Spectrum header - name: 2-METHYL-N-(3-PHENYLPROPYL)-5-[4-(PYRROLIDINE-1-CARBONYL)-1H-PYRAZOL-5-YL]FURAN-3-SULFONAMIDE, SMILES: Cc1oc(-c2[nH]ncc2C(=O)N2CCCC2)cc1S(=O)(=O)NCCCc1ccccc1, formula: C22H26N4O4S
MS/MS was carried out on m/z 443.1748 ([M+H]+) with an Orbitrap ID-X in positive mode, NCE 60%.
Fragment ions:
55.0540 , 72 | 70.0649 , 649 | 72.0805 , 999 | 91.0539 , 541 | 92.0492 , 52 | 117.0695 , 66 | 119.0239 , 47 | 119.0602 , 224 | 145.0394 , 161 | 147.0551 , 332 | 173.0348 , 83 | 174.0161 , 136 | 175.0503 , 557 | 189.0295 , 238 | 190.0976 , 327 | 191.0452 , 80 | 239.0122 , 51 | 244.1083 , 128 | 248.0493 , 54 | 260.1036 , 106
